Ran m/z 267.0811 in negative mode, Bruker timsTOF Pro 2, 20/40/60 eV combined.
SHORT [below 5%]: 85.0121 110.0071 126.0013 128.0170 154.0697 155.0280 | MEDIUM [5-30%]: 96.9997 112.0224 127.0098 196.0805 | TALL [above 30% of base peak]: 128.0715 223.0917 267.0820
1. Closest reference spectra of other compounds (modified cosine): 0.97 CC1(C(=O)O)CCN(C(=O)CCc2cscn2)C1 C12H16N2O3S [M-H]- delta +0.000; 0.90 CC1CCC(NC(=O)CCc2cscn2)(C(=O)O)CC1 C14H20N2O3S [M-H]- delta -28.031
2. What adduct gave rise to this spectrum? [M-H]-
3. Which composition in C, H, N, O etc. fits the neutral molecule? C12H16N2O3S
4. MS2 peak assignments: 223.0917 C11H15N2OS-; 196.0805 C10H14NOS-; 155.0280 C6H7N2OS-; 128.0715 C6H10NO2-; 112.0224 C5H6NS-; 96.9997 C4H3NS-
5. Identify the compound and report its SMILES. OC(=O)C1CCCN(C(=O)CCc2cscn2)C1
6. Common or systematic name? 1-[3-(1,3-thiazol-4-yl)propanoyl]piperidine-3-carboxylic acid
